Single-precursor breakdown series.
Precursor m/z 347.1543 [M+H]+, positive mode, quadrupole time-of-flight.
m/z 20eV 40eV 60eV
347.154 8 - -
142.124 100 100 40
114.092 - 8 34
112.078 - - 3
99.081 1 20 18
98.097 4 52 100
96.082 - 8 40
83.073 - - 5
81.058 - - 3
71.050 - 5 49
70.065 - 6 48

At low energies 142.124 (C8H16NO+) dominates the spectrum; 98.097 (C6H12N+) does so at high energies.
Major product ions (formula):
142.124 C8H16NO+, 114.092 C6H12NO+, 99.081 C6H11O+, 98.097 C6H12N+, 96.082 C6H10N+, 71.050 C4H7O+, 70.065 C4H8N+
From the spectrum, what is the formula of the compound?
C17H22N4O2S
In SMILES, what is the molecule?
CCOC1CCN(Cc2nnc(C(=O)Nc3ccccc3)s2)CC1
What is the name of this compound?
5-[(4-ethoxypiperidin-1-yl)methyl]-N-phenyl-1,3,4-thiadiazole-2-carboxamide
